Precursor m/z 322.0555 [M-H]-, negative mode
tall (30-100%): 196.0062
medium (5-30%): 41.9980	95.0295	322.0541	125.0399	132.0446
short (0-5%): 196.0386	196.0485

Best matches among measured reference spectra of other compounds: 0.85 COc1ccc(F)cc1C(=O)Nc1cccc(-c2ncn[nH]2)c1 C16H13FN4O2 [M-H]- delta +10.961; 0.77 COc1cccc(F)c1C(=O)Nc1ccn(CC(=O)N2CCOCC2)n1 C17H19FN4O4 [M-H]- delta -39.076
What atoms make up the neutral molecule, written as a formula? C15H14FNO4S
Key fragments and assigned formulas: 41.9980 CNO-
Seeing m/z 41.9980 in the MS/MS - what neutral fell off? C14H13FO3S
Degrees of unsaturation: 9
Functional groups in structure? sulfonamide, carbamate, benzene ring, aryl fluoride
What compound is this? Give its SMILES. Cc1ccc(S(=O)(=O)NC(=O)OCc2ccccc2F)cc1
Which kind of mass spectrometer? Orbitrap ID-X
Which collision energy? NCE 30
